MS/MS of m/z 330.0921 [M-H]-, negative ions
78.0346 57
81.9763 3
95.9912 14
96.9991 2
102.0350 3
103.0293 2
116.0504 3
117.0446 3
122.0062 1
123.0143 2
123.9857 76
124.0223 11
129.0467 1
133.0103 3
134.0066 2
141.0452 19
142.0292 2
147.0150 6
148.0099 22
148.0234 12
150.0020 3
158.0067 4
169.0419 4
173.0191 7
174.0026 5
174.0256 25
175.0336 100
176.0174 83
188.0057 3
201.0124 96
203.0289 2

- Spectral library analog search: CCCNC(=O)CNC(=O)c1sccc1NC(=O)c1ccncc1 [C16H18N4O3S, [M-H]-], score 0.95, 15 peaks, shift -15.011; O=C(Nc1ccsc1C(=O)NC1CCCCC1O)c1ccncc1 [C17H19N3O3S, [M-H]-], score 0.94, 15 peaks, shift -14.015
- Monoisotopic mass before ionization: 331.0991
- Possible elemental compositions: C16H17N3O3S (+0.9 ppm), C9H17N9OS2 (-1.1 ppm), C18H18ClNO3 (+5.6 ppm), C8H22ClN7OS2 (-6.6 ppm); 65 CHNOPSFCl formulas within 10 ppm
- Which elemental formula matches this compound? C16H17N3O3S
- Which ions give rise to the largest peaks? 201.0124 C10H5N2OS-; 176.0174 C9H6NOS-; 175.0336 C9H7N2S-; 174.0256 C9H6N2S-; 148.0099 C7H4N2S-; 123.9857 C5H2NOS-; 95.9912 C4H2NS-; 78.0346 C5H4N-
- What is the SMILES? O=C(Nc1ccsc1C(=O)NC1CCCOC1)c1ccncc1
- Instrument: Bruker timsTOF Pro 2
- Energy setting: 60 eV
- CCS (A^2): 176.2
